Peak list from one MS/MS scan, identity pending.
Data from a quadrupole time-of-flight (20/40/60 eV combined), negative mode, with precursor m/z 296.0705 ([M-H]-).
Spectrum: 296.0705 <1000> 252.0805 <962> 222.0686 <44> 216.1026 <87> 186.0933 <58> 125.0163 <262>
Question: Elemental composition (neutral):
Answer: C14H16ClNO4
Question: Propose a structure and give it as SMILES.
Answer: c1c(C(=O)NC2(C(=O)O)CCOCC2)ccc(Cl)c1C
